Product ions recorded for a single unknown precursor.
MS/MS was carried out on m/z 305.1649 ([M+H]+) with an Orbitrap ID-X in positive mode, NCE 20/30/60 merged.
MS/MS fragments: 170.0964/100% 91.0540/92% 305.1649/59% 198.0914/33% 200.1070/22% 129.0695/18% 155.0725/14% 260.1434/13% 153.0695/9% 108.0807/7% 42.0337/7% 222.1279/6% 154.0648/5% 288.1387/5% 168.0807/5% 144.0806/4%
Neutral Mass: 304.1576
Precursor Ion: C20H21N2O+
Fragments: 260.1434 C19H18N+; 200.1070 C13H14NO+; 198.0914 C13H12NO+; 170.0964 C12H12N+; 155.0725 C11H9N+; 153.0695 C12H9+; 129.0695 C10H9+; 91.0540 C7H7+
Neutral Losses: CH3NO (formamide (or NH3 + CO)) to 260.1434
Diagnostic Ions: 91.0540 = benzyl/tropylium
Formula: C20H20N2O
Rdbe: 12
Groups: lactam, benzene ring, indole
Smiles: c1cccc2c(C3CCC(=O)N3Cc3ccccc3)c(C)[nH]c12
Name: 1-benzyl-5-(2-methyl-1H-indol-3-yl)-2-pyrrolidinone
